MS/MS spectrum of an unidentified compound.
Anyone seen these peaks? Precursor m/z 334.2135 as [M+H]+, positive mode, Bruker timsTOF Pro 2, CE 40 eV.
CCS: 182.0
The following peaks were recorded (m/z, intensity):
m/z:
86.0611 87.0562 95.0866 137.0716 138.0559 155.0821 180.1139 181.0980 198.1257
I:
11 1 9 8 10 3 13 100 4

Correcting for [M+H]+, the parent compound comes out at 334.2135 - 1.0073 = 333.2062 Da.
Filtering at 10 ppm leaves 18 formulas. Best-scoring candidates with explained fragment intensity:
C11H27N9OS +0.9 ppm, 100%
C18H27N3O3 +2.9 ppm, 100%
C12H28N7O2P +6.0 ppm, 100%
C11H24FN9O2 +7.6 ppm, 100%
Result: C18H27N3O3 (+2.9 ppm, RDBE 7). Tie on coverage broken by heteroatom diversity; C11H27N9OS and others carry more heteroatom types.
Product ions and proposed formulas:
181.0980 C9H13N2O2+, loss of C9H15NO
180.1139 C9H14N3O+, loss of C9H14O2
138.0559 C7H8NO2+, loss of C11H20N2O
137.0716 C7H9N2O+, loss of C11H19NO2
95.0866 C7H11+, loss of C11H17N3O3
86.0611 C4H8NO+, loss of C14H20N2O2
In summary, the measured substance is CC(=O)N1CCN(C(=O)c2cc(C(C)C)on2)CC12CCCCC2, of composition C18H27N3O3.
